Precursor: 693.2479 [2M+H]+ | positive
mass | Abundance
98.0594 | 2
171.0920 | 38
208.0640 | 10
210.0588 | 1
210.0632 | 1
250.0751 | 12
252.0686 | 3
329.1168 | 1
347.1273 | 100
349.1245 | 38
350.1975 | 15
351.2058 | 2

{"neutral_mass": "346.1197", "formula": "C17H19ClN4O2", "fragments": "347.1273 C17H20ClN4O2+, 208.0640 C10H11ClN3+", "groups": "amide, lactam, benzene ring, pyrazole, aryl chloride", "smiles": "c1(-n2ncc(NC(=O)CC3CCCC(=O)N3)c2C)cccc(Cl)c1", "instrument": "Bruker timsTOF Pro 2", "collision_energy": "40 eV", "ccs": "262.8"}
